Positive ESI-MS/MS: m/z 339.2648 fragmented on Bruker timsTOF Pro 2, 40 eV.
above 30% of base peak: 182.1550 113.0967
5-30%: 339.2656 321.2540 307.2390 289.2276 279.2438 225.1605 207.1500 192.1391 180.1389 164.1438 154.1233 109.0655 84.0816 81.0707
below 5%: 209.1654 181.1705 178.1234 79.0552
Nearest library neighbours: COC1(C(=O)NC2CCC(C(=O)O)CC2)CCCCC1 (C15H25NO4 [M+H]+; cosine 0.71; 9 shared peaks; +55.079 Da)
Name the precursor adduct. [M+H]+
Monoisotopic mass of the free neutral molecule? 338.2569
Molecular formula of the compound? C19H34N2O3
Formula, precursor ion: C19H35N2O3+
Peak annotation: 307.2390 C18H31N2O2+, 225.1605 C12H21N2O2+, 207.1500 C12H19N2O+, 182.1550 C11H20NO+, 180.1389 C11H18NO+, 113.0967 C7H13O+, 84.0816 C5H10N+, 81.0707 C6H9+
Functional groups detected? amide, alcohol, methoxy, tertiary amine, piperidine
Candidate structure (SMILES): COC1(C(=O)NC2CCN(C3CCCCC3O)CC2)CCCCC1
